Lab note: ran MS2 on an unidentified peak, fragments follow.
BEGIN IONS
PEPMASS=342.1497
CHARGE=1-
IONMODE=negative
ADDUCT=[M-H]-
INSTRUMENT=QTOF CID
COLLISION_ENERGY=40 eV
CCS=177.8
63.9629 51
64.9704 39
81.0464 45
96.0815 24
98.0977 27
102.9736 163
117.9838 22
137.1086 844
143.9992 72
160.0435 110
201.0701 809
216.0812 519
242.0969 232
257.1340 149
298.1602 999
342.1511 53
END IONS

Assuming [M-H]-, subtracting the adduct gives 342.1497 + 1.0073 = 343.1570 Da for the neutral.
Formula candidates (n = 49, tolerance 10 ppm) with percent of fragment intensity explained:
C15H25N3O4S +1.2 ppm, 100%
C10H26ClN7O2S +3.7 ppm, 98%
C9H26N7O3PS +4.2 ppm, 100%
Fragment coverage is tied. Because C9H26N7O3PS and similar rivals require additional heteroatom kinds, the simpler C15H25N3O4S is chosen (+1.2 ppm; RDBE 5).
Product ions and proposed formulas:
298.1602 C14H24N3O2S-, loss of carbon dioxide (CO2)
242.0969 C10H16N3O2S-, loss of C5H8O2
216.0812 C8H14N3O2S-, loss of C7H10O2
201.0701 C8H13N2O2S-, loss of C7H11NO2
137.1086 C8H13N2-, loss of C7H11NO4S
Product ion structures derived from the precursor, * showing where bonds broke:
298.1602 *CC1CCCN(S(=O)(=O)c2cn(CCCC)nc2C)C1
216.0812 *N(*)S(=O)(=O)c1cn(CCCC)nc1C
201.0701 *S(=O)(=O)c1cn(CCCC)nc1C
137.1086 *c1cn(CCCC)nc1C
Annotated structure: 2-{1-[(1-butyl-3-methyl-1H-pyrazol-4-yl)sulfonyl]piperidin-3-yl}acetic acid (C15H25N3O4S), CCCCn1cc(S(=O)(=O)N2CCCC(CC(=O)O)C2)c(C)n1
